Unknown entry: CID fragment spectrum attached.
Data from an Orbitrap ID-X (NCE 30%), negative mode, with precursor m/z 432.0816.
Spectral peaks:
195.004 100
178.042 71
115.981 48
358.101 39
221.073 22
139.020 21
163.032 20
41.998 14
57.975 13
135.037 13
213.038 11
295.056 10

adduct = [M-H]-
formula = C23H16FN3O3S
smiles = O=C(CSc1nnc(-c2cccc(F)c2)o1)Nc1ccccc1C(=O)c1ccccc1
